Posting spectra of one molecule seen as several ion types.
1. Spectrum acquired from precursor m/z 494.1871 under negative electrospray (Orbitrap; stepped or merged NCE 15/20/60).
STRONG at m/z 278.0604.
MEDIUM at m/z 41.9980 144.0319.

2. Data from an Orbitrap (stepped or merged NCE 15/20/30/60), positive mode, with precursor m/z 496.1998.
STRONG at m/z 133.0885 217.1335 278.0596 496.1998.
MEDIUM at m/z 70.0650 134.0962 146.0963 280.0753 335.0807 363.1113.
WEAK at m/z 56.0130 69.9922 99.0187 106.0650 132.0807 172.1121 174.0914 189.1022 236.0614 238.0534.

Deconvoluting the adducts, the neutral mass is 495.1944 from 494.1871 as [M-H]-; 495.1925 from 496.1998 as [M+H]+.
Question: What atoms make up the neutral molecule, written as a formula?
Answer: C25H29N5O4S
Question: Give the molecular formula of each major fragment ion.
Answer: from the [M-H]- precursor, 278.0604 C12H12N3O3S-, 41.9980 CNO-
Question: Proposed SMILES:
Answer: O=C(NCCCN1CCCc2ccccc21)c1nnc(-c2ccc(S(=O)(=O)N3CCCC3)cc2)o1
